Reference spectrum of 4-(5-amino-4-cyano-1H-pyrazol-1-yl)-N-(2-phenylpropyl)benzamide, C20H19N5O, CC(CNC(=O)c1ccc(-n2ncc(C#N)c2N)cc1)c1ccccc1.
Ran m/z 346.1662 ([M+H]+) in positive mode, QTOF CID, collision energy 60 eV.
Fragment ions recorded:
-----
211.0621, 6 = C11H7N4O+
184.0756, 8
183.0671, 6 = C10H7N4+
182.0592, 5
156.0565, 35 = C9H6N3+
141.0462, 5 = C9H5N2+
131.0611, 5
129.0457, 18
118.0531, 11
91.0548, 100 = C7H7+
-----
